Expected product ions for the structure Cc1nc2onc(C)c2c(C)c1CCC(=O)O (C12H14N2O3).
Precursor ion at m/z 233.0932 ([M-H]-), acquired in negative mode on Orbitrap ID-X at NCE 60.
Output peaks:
41.9981 : 70; 131.0611 : 8 (C8H7N2-); 146.0482 : 8 (C8H6N2O-); 146.0609 : 8 (C9H8NO-); 159.0558 : 58 (C9H7N2O-); 173.0716 : 100 (C10H9N2O-); 199.0518 : 8
